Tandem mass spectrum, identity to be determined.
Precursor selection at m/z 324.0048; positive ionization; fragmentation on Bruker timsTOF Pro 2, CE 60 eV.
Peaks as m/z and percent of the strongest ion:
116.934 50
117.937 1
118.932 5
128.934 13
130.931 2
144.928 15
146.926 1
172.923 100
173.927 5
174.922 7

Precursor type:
[M+H]+
Best-fit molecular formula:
C11H12BrF2NO3
Connectivity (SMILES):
O=C(c1occc1Br)N1CCC(F)(F)C(CO)C1
